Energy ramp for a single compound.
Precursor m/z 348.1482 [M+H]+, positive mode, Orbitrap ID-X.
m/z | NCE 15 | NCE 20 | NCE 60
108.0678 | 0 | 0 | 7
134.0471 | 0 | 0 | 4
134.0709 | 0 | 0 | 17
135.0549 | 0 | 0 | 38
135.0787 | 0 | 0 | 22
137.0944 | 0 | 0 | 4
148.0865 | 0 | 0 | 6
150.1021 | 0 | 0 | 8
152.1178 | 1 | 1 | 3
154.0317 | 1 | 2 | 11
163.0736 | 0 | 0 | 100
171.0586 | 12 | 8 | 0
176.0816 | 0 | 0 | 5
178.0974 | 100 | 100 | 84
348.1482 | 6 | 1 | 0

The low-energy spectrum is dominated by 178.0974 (C9H12N3O+), the high-energy spectrum by 163.0736 (C8H9N3O+).
Deduce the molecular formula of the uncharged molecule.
C16H21N5O2S
SMILES:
Cc1ccc(NC(=O)NCc2nc3c(s2)COCC3)c(N(C)C)n1
